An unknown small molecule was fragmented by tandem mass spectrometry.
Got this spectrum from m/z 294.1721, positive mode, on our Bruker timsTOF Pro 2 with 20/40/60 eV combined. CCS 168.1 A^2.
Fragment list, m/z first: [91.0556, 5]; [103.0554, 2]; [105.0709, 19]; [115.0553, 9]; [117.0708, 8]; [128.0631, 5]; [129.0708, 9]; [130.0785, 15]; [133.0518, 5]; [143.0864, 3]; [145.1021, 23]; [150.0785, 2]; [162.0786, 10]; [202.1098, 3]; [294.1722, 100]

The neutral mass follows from [M+H]+ as 294.1721 - 1.0073 = 293.1648 Da.
At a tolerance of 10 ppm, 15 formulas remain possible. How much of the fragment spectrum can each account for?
C14H20FN5O -1.2 ppm, 96%
C17H19N5 +2.7 ppm, 96%
C16H24ClN3 -3.6 ppm, 79%
C16H23NO4 +7.2 ppm, 79%
C14H23N5S -8.8 ppm, 96%
Fragment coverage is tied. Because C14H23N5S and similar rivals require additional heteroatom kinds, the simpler C17H19N5 is chosen (+2.7 ppm; RDBE 11).
Formulas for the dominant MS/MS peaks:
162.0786 C7H8N5+, loss of C10H12
145.1021 C11H13+, loss of C6H7N5
130.0785 C10H10+, loss of C7H10N5
129.0708 C10H9+, loss of C7H11N5
117.0708 C9H9+, loss of C8H11N5
115.0553 C9H7+, loss of C8H13N5
105.0709 C8H9+, loss of C9H11N5
The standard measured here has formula C17H19N5 and structure Cn1ncc2c(N3CCCC3c3cccc(C)c3)ncnc21.
